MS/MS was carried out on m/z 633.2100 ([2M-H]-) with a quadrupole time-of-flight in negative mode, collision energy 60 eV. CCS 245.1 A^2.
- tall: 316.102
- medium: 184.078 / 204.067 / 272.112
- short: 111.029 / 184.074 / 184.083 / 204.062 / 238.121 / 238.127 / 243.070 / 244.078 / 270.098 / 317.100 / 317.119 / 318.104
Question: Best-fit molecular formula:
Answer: C17H19NO3S
Question: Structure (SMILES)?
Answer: Cc1c(C(=O)Nc2ccc(CC(C)C(=O)O)cc2)csc1C
